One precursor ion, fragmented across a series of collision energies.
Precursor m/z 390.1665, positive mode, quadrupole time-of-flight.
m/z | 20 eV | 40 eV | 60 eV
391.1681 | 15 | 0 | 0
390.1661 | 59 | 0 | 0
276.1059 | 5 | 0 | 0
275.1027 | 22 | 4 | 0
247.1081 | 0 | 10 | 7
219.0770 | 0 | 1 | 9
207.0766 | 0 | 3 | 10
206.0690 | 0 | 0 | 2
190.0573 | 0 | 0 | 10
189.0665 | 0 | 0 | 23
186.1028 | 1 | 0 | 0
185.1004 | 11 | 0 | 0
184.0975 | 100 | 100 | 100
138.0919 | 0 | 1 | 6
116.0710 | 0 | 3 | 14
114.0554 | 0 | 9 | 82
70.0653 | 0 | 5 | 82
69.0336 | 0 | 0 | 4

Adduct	[M+H]+
Formula	C19H23N3O6
Smiles	COc1cc2ncn(CCCC(=O)N3CCCC3C(=O)O)c(=O)c2cc1OC
Name	(2R)-1-[4-(6,7-dimethoxy-4-oxo-3,4-dihydroquinazolin-3-yl)butanoyl]pyrrolidine-2-carboxylic acid
